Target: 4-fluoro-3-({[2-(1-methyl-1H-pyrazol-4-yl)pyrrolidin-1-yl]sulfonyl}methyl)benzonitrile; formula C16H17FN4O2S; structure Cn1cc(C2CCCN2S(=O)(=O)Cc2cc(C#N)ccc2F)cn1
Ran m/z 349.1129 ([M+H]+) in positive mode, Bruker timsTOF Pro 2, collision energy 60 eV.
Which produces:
# Peak m/z	intensity
95.0617	410
107.0300	295
108.0567	983
109.0766	246
122.0719	934
123.0807	241
134.0409	999
150.1036	510
Collision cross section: 170.1
